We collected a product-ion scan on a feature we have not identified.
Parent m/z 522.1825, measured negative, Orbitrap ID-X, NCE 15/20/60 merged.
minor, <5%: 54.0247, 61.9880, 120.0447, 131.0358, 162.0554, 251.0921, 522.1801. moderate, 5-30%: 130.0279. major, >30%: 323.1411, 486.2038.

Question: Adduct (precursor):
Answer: [M+Cl]-
Question: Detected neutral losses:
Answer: ClH (hydrogen chloride) to 486.2038
Question: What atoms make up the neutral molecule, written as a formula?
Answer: C26H26FN7O2
Question: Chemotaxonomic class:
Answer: Diazinanes / Piperazines
Question: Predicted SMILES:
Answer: C=CC(=O)Nc1cccc(Oc2nc(Nc3ccc(N4CCN(C)CC4)c(F)c3)nc3[nH]ccc23)c1
Question: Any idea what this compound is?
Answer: Avitinib
